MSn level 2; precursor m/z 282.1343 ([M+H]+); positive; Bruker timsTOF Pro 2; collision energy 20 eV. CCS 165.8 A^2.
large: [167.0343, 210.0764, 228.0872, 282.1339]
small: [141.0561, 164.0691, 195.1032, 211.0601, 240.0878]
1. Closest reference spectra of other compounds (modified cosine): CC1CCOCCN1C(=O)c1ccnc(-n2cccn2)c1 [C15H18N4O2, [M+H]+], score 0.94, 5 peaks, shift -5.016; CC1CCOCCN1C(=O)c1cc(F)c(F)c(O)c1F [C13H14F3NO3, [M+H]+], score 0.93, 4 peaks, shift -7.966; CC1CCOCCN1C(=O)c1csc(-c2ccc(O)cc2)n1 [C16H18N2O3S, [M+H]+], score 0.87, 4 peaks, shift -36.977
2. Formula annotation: C14H19NO5
3. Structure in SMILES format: CCc1oc(C(=O)N2CCOCCC2C)cc1C(=O)O
